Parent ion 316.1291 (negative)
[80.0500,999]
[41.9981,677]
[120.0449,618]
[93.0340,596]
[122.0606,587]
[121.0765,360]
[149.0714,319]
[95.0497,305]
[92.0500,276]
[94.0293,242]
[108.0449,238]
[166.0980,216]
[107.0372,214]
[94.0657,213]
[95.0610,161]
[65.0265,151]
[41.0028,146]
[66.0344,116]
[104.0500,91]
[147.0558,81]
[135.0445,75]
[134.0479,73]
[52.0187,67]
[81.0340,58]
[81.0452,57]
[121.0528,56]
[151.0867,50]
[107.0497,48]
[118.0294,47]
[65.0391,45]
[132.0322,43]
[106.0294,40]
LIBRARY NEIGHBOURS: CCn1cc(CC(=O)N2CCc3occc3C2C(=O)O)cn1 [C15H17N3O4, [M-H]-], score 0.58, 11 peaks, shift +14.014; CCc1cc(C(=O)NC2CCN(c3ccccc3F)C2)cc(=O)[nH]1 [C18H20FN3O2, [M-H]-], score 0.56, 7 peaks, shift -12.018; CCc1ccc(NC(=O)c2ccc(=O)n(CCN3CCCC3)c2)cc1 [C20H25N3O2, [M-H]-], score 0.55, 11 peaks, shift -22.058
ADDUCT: [M-H]-
NEUTRAL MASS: 317.1376
FORMULA: C16H19N3O4
SMILES: Cc1nn(C)cc1CCC(=O)N1CCc2occc2C1C(=O)O
INSTRUMENT: Orbitrap ID-X
COLLISION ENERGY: NCE 60
